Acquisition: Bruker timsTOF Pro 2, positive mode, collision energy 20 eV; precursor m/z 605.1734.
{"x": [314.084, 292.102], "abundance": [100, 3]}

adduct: [2M+Na]+
neutral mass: 291.0929
formula: C15H17NO3S
rdbe: 8
